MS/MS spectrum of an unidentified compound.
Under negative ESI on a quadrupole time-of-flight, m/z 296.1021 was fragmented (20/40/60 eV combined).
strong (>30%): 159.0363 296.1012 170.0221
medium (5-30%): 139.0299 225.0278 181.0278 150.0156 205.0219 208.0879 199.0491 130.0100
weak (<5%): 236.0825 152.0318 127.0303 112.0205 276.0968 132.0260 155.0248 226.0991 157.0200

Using [M-H]-, the arithmetic 296.1021 + 1.0073 gives 297.1094 Da for M.
Considering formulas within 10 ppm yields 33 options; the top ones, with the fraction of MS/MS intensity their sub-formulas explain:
C9H12FN9O2 -1.4 ppm, 70%
C14H14F3N3O +1.6 ppm, 88%
C8H16FN5O6 +3.1 ppm, 72%
C8H19N5O5S -4.4 ppm, 82%
C7H11F4N9 +6.8 ppm, 76%
Scoring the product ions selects C14H14F3N3O (mass error +1.6 ppm, RDBE 8).
Peak-by-peak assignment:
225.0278 C10H4F3N2O-, loss of C4H9N
208.0879 C13H10N3-, loss of CH3F3O
205.0219 C10H3F2N2O-, loss of C4H10FN
170.0221 C8H3F3N-, loss of C6H10N2O
159.0363 C9H4FN2-, loss of C5H9F2NO
150.0156 C8H2F2N-, loss of C6H11FN2O
139.0299 C9H3N2-, loss of C5H10F3NO
Structure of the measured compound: 2-{[3-cyano-4-(trifluoromethyl)phenyl]amino}-N-(cyclopropylmethyl)acetamide, C14H14F3N3O, N#Cc1cc(NCC(=O)NCC2CC2)ccc1C(F)(F)F.
